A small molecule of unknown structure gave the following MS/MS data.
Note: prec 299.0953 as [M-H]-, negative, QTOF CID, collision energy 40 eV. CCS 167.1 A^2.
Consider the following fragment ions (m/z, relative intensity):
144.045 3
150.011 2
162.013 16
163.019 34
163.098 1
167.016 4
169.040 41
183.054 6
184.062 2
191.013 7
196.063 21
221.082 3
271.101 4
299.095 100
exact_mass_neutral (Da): 300.1029. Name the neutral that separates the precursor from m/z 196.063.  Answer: C5H8Cl. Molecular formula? C17H17ClN2O. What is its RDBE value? 10. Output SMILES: C#CC1CCN(C(=O)Cc2c[nH]c3cccc(Cl)c23)CC1.
